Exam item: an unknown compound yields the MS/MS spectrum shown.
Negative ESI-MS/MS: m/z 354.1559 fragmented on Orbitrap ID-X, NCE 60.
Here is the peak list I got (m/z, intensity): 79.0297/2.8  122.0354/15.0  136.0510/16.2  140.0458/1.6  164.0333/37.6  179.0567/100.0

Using [M-H]-, the arithmetic 354.1559 + 1.0073 gives 355.1632 Da for M.
Considering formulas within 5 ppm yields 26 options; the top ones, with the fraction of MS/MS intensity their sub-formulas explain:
C13H21F4N5O2 +0.1 ppm, 42%
C12H22N9O2P -0.7 ppm, 100%
C18H21N5O3 -3.6 ppm, 100%
Coverage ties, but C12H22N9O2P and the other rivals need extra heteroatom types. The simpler C18H21N5O3 is right (-3.6 ppm; RDBE 11).
Given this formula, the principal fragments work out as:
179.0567 C7H7N4O2-, loss of C11H13NO
164.0333 C6H4N4O2-, loss of C12H16NO
Portions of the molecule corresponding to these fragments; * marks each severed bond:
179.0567 *n1cnc2c1c(=O)n(C)c(=O)n2C
Match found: C18H21N5O3 / CC(C)c1ccc(NC(=O)Cn2cnc3c2c(=O)n(C)c(=O)n3C)cc1
What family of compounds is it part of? Purines and purine derivatives
